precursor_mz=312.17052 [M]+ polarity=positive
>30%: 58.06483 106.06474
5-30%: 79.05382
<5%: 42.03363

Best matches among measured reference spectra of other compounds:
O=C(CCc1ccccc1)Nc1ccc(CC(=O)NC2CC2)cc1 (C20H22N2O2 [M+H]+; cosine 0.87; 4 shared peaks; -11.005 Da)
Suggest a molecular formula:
C18H22N3O2+
Fragment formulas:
106.06474 C7H8N+; 79.05382 C6H7+; 58.06483 C3H8N+
How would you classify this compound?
Organic acids and derivatives > Carboxylic acids and derivatives > Amino acids, peptides, and analogues
Structure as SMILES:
C[N+](C)(CC(=O)Nc1ccccc1)CC(=O)Nc1ccccc1
What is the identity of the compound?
Carcainium
Instrument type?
Orbitrap ID-X
Which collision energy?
NCE 60%
